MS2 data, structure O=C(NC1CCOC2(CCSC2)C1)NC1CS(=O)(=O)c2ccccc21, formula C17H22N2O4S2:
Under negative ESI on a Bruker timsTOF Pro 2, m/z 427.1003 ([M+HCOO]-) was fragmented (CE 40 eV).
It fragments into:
mass/charge | height | annotation
----- | ----- | -----
77.040 | 0.08 | C6H5-
118.067 | 0.59 | C8H8N-
144.045 | 0.11 | C9H6NO-
155.017 | 0.05 | C7H7O2S-
182.028 | 1.00 | C8H8NO2S-
215.087 | 0.10 | 
317.133 | 0.03 | C17H21N2O2S-
381.096 | 0.14 | C17H21N2O4S2-
